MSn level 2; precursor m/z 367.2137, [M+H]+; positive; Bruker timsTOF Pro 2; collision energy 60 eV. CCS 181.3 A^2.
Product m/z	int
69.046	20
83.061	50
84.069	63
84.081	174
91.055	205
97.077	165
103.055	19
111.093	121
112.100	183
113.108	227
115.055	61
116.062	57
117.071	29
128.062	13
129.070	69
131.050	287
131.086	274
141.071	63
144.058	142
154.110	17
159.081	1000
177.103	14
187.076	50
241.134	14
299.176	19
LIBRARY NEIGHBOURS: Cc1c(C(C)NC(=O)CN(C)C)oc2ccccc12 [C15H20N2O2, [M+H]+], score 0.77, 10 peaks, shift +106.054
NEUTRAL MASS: 366.2056
FORMULA: C21H26N4O2
FRAGMENTS: 159.081 C11H11O+; 131.086 C10H11+; 131.050 C9H7O+
SMILES: CCc1oc2ccccc2c1CC(=O)N1CCN(CC)C(c2ncc[nH]2)C1
